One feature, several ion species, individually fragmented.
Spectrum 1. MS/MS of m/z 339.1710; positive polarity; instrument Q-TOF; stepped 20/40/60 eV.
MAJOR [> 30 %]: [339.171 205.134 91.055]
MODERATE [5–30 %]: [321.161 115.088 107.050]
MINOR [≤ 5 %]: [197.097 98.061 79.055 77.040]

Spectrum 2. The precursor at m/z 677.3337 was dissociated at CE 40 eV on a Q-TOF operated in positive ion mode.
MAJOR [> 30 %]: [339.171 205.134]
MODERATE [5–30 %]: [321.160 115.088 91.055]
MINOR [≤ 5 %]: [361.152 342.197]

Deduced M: 338.1637 from 339.1710 as [M+H]+, 338.1632 from 677.3337 as [2M+H]+.
formula	C20H22N2O3
fragments	from the [2M+H]+ precursor, 339.171 C20H23N2O3+, 321.160 C20H21N2O2+, 205.134 C12H17N2O+, 115.088 C5H11N2O+, 91.055 C7H7+
smiles	O=C(Cc1ccccc1O)NCC1CC(=O)N(Cc2ccccc2)C1
